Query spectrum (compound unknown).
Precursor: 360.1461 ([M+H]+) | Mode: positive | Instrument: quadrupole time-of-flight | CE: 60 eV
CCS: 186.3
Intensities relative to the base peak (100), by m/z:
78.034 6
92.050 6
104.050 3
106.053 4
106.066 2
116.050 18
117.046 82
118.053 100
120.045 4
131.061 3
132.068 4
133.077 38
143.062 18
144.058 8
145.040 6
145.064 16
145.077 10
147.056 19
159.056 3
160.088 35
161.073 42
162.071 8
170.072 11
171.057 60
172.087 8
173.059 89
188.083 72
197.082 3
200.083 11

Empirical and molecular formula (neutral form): C20H17N5O2
What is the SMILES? N#Cc1ccc(CN2CCC(NC(=O)c3ccc4nccn4c3)C2=O)cc1
